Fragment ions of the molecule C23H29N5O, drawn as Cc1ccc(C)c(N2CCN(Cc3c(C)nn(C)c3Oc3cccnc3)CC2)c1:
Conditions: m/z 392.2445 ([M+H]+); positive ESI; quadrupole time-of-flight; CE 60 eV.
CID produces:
strong (>30%): 202.0979 [C11H12N3O+] 175.0881 [C10H11N2O+] 131.0736 [C9H9N+] 130.0662 [C9H8N+] 78.0351 [C5H4N+]
medium (5-30%): 174.1031 [C10H12N3+] 161.0717 [C9H9N2O+] 159.0676 158.0621 145.0768 [C9H9N2+] 133.0532 120.0453
